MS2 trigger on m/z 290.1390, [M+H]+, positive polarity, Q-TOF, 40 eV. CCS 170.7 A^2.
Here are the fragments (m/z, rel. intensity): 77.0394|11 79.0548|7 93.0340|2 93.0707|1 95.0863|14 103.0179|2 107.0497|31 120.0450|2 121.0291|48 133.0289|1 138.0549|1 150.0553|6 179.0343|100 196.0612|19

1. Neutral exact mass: 289.1314
2. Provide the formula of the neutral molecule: C16H19NO4
3. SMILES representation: c1cc(C(=O)NC2(C)CC=CCC2)ccc1OCC(=O)O
